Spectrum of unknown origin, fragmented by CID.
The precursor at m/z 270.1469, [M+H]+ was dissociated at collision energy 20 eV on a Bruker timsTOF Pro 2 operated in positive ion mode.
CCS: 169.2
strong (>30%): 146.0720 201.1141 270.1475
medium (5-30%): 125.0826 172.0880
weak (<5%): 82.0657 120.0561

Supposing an [M+H]+ ion, M works out to 270.1469 - 1.0073 = 269.1396 Da.
Candidate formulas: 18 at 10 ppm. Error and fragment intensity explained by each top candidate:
C10H16FN7O -1.5 ppm, 93%
C12H19F4NO -2.4 ppm, 56%
C13H15N7 +2.7 ppm, 100%
C8H21FN5O2P -7.7 ppm, 56%
On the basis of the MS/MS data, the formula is C13H15N7 (+2.7 ppm; 10 rings and double bonds).
Formulas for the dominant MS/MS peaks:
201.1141 C11H13N4+, loss of C2H3N3
172.0880 C10H10N3+, loss of C3H6N4
146.0720 C8H8N3+, loss of C5H8N4
125.0826 C5H9N4+, loss of C8H7N3
Fragment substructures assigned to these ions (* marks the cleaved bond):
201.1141 *CN1CCN(c2cc(C#N)ccn2)CC1
172.0880 *CCN(CC*)c1cc(C#N)ccn1
Pretty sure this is N#Cc1ccnc(N2CCN(Cc3nc[nH]n3)CC2)c1 - formula checks out as C13H15N7.
